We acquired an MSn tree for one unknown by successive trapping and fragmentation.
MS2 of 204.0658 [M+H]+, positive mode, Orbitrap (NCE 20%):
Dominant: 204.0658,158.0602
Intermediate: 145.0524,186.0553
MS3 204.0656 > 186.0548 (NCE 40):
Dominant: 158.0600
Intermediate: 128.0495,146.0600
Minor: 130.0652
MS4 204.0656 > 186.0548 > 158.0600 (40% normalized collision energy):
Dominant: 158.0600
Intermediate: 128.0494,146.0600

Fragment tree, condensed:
C11H10NO3+ -(H2O)-> C11H8NO2+ -(CO)-> C10H8NO+
Give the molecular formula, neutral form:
C11H9NO3
Structure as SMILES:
O=C(O)COc1cccc2cccnc12
